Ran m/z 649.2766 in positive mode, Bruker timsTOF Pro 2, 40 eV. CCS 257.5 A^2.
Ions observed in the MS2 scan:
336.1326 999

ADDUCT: [2M+Na]+
FORMULA: C17H19N3O3
